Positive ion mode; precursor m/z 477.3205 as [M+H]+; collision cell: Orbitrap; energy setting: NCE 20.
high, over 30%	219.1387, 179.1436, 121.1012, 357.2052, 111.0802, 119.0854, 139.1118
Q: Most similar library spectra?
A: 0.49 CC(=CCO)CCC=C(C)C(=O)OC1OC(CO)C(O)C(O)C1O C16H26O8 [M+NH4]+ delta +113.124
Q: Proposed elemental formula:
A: C28H44O6
Q: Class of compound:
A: Steroids and steroid derivatives / Bile acids, alcohols and derivatives
Q: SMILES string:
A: C=C(CC(O)C(C)(O)C1CCC2(O)C3=CC(=O)C4CC(O)C(O)CC4(C)C3CCC12C)C(C)C
Q: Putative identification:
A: Ergosta-7,24(28)-dien-6-one, 2,3,14,20,22-pentahydroxy-, (2beta,3beta,5beta,22R)-
Q: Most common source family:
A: Polyporaceae
